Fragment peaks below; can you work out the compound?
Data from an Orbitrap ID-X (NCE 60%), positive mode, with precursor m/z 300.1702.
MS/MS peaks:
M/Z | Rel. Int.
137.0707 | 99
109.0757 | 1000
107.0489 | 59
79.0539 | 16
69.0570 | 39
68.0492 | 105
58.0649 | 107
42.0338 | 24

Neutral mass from [M+H]+: 300.1702 - 1.0073 = 299.1629 Da.
Candidates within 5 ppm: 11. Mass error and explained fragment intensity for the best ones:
C12H22ClN7 +1.3 ppm, 96%
C17H21N3O2 -1.5 ppm, 100%
C10H18FN9O +3.6 ppm, 100%
C10H21N9S -3.8 ppm, 89%
Tied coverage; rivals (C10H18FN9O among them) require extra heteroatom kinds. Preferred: C17H21N3O2, -1.5 ppm, RDBE 9.
Product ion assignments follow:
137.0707 C7H9N2O+, loss of C10H13NO
109.0757 C6H9N2+, loss of C11H13NO2
107.0489 C7H7O+, loss of C10H15N3O
69.0570 C4H7N+, loss of C13H15N2O2
68.0492 C4H6N+, loss of C13H16N2O2
58.0649 C3H8N+, loss of C14H14N2O2
Fragment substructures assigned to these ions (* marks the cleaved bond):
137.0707 *C(=O)Cc1c(C)n[nH]c1C
109.0757 *Cc1c(C)n[nH]c1C
107.0489 *Cc1ccccc1O*
Spectrum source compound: Cc1n[nH]c(C)c1CC(=O)N1Cc2ccccc2OC(C)C1, C17H21N3O2.
